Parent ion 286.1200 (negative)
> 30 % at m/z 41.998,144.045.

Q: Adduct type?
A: [M-H]-
Q: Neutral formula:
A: C15H17N3O3
Q: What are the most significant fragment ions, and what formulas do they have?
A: 144.045 C9H6NO-; 41.998 CNO-
Q: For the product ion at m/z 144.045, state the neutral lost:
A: C6H10N2O2
Q: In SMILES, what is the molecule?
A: CC(C)NC(=O)CNC(=O)c1ccnc(-c2ccco2)c1
Q: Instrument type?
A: Orbitrap ID-X
Q: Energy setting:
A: NCE 60%
